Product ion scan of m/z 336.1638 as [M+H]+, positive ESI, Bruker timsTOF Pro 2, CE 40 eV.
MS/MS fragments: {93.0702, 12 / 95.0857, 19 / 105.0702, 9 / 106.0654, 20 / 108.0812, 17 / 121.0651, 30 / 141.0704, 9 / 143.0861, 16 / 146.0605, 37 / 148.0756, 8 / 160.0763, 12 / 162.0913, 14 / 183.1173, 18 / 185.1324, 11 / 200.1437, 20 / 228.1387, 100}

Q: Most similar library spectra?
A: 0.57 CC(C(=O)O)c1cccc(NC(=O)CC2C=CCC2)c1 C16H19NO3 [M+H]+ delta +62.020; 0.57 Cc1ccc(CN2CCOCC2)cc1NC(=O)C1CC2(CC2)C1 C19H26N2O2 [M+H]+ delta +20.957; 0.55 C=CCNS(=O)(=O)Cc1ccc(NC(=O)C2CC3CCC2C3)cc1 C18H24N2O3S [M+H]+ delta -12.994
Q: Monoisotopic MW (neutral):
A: 335.1555
Q: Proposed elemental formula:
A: C18H25NO3S
Q: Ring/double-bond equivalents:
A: 7
Q: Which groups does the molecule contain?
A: amide, methoxy, benzene ring
Q: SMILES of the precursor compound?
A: COCCS(=O)Cc1cccc(NC(=O)C2CC3CCC2C3)c1
Q: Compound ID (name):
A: N-{3-[(2-methoxyethanesulfinyl)methyl]phenyl}bicyclo[2.2.1]heptane-2-carboxamide
